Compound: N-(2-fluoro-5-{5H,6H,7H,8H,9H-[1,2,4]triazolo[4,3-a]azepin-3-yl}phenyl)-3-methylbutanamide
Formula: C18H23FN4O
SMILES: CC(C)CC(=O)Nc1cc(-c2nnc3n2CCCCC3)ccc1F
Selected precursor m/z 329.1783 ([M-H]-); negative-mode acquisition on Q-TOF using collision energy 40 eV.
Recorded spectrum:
>30% at m/z 309.172 [C18H21N4O-].
5-30% at m/z 199.087,254.118 [C14H14N4O-],266.117 [C15H14N4O-],293.141 [C17H17N4O-].
CCS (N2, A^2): 195.2
